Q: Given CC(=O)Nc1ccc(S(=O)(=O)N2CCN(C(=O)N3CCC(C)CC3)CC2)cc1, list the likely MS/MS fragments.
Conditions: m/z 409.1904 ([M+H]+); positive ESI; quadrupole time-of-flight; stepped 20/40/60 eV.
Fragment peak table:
Major:
126.092
Moderate:
409.191 / 83.086 / 84.082
Minor:
97.065 / 134.060 / 198.022
